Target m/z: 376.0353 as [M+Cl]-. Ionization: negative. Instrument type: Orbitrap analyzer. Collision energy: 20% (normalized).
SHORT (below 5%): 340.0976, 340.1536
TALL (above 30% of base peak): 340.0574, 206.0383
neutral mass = 341.0657
formula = C17H15N3OS2
groups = alcohol; benzene ring; pyridine; thiophene; thiazole
smiles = CC(O)(CNc1nc2cnccc2s1)c1cc2ccccc2s1
